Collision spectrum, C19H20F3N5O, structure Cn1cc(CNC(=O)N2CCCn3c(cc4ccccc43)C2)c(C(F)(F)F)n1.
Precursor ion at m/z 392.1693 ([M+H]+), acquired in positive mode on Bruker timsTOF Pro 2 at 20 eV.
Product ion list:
392.170; 70 = C19H21F3N5O+,
375.145; 78 = C19H18F3N4O+,
372.160; 5 = C19H20F2N5O+,
353.157; 5,
352.159; 25 = C19H19FN5O+,
335.131; 4 = C19H16FN4O+,
332.150; 8 = C19H18N5O+,
332.137; 13,
309.151; 20,
306.121; 17,
266.109; 8,
242.130; 100 = C14H16N3O+,
213.103; 94 = C13H13N2O+,
197.108; 3,
187.125; 54,
170.098; 28,
163.049; 42 = C6H6F3N2+,
144.082; 41,
125.072; 2 = C6H9N2O+,
101.072; 6 = C4H9N2O+
CCS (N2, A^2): 183.6
